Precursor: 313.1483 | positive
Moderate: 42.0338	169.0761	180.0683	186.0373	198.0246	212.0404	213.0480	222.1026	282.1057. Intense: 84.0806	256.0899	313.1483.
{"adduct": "[M+H]+", "candidate_formulas": "C18H26Cl2 (-0.4 ppm), C17H20N4S (+0.5 ppm), C16H22ClFN2O (+1.8 ppm), C14H27ClFO2P (-3.5 ppm); 16 CHNOPSFCl formulas within 5 ppm", "formula": "C17H20N4S", "smiles": "Cc1cc2c(s1)Nc1ccccc1N=C2N1CCN(C)CC1", "name": "olanzapine", "instrument": "Orbitrap ID-X", "collision_energy": "merged NCE 20/45/60"}
